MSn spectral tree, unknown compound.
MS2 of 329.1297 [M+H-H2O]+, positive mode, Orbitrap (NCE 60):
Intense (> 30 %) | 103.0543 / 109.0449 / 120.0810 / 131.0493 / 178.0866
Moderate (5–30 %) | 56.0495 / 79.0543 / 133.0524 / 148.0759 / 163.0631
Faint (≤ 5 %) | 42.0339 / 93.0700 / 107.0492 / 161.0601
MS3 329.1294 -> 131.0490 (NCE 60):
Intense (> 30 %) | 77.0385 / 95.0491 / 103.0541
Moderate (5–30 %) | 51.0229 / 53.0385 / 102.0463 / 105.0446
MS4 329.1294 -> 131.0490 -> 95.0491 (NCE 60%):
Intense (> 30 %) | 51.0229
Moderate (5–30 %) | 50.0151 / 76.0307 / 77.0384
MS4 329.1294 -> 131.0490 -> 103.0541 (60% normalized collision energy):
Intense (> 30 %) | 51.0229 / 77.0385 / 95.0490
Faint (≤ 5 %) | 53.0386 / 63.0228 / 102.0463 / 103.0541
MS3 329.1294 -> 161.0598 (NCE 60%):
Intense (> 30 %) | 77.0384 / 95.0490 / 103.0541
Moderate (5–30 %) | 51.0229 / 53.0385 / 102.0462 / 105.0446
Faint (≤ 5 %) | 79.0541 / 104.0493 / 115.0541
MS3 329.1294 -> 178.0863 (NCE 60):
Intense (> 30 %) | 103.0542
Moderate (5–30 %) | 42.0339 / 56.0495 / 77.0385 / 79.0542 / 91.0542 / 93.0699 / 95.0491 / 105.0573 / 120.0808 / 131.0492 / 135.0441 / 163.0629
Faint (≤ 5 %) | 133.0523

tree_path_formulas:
C18H18FN2O3+ -(C9H11FN2O2)-> C9H7O+ -(C3)-> C6H7O+
C18H18FN2O3+ -(C9H11FN2O2)-> C9H7O+ -(CO)-> C8H7+
C18H18FN2O3+ -(C8H9FN2O)-> C10H9O2+
C18H18FN2O3+ -(C8H6FNO)-> C10H12NO2+
{"formula": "C18H19FN2O4", "smiles": "CC(O)(CNC(=O)NCc1ccc(F)cc1)c1ccc2c(c1)OCO2"}
